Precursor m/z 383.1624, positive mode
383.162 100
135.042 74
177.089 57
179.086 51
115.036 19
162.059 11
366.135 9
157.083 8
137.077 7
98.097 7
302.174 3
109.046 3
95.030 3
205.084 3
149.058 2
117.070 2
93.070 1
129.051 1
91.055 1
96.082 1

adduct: [M+H]+
formula: C16H25F3N2O3S
neutral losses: H3N (ammonia) to 366.135
name: rac-{1-[(2R,3R)-3-(trifluoromethyl)bicyclo[2.2.2]octane-2-carbonyl]piperidin-3-yl}methanesulfonamide
smiles: C1CC2CCC1C(C(=O)N1CCCC(CS(N)(=O)=O)C1)C2C(F)(F)F
instrument: Bruker timsTOF Pro 2
collision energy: 20/40/60 eV combined
ccs: 179.3
